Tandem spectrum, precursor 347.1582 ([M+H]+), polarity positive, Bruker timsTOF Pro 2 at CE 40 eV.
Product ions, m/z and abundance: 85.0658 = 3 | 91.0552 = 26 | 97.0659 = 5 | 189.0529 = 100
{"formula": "C16H21F3N2O3", "fragments": "189.0529 C9H8F3O+, 97.0659 C6H9O+", "groups": "amide; primary amine; benzene ring; trifluoromethyl", "smiles": "NCC1(C(=O)NCc2ccccc2OCC(F)(F)F)CCOCC1"}
